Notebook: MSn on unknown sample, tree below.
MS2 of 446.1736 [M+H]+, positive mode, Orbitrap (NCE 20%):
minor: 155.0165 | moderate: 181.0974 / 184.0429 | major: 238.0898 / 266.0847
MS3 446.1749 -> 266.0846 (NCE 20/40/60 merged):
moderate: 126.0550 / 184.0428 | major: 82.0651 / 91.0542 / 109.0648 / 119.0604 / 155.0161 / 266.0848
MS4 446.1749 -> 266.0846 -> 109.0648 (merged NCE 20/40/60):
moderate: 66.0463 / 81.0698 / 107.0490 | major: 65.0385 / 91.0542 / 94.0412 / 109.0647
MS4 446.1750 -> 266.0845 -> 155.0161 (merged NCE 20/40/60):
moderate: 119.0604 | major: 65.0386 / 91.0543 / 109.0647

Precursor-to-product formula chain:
C22H28N3O5S+ -(C9H12N2O2)-> C13H16NO3S+ -(C6H9NO)-> C7H7O2S+
FORMULA: C22H27N3O5S
SMILES: CCOC(=O)Nc1ccc(NC(=O)C2CCN(S(=O)(=O)c3ccc(C)cc3)CC2)cc1
